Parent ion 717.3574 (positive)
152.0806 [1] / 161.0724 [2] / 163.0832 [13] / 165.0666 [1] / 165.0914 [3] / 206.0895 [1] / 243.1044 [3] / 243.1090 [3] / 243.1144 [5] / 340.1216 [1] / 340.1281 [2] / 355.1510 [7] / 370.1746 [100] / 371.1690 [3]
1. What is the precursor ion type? [2M+Na]+
2. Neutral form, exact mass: 347.1845
3. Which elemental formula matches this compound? C18H25N3O4
4. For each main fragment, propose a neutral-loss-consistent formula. 370.1746 C18H25N3NaO4+
5. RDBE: 8
6. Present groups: methoxy; urea; benzene ring
7. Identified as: 1-[1-(2,5-dimethoxyphenyl)ethyl]-3-[(3,5-dimethyl-1,2-oxazol-4-yl)methyl]-3-methylurea
8. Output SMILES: COc1ccc(OC)c(C(C)NC(=O)N(C)Cc2c(C)noc2C)c1
9. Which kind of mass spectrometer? Bruker timsTOF Pro 2
10. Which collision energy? 60 eV
11. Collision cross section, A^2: 255.8
